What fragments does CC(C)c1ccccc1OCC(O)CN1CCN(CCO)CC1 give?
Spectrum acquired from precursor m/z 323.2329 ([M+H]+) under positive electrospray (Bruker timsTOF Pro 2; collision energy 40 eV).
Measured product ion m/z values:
- above 30% of base peak: 70.0654 [C4H8N+]	98.0842 [C5H10N2+]	100.0761 [C5H10NO+]	113.1079 [C6H13N2+]	114.0918 [C6H12NO+]	128.0945 [C6H12N2O+]	133.0649 [C9H9O+]	143.1184 [C7H15N2O+]	323.2337 [C18H31N2O3+]
- 5-30%: 88.0756 [C4H10NO+]	97.0762 [C5H9N2+]	105.0702 [C8H9+]	121.0651 [C8H9O+]	169.1336 [C9H17N2O+]	171.1496 [C9H19N2O+]	187.1447 [C9H19N2O2+]
Collision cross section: 180.6
